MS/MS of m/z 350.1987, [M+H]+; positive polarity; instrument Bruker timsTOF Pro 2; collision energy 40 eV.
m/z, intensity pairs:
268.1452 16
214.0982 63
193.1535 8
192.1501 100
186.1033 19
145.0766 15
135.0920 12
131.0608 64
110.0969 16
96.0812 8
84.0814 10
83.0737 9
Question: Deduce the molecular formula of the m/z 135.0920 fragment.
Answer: C8H11N2+
Question: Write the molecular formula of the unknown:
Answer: C20H23N5O
Question: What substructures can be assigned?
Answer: lactam; tertiary amine; nitrile; benzene ring; piperidine; pyrazole
Question: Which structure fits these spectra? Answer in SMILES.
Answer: Cc1n[nH]cc1C1CCN(C2CCN(c3ccc(C#N)cc3)C2=O)CC1
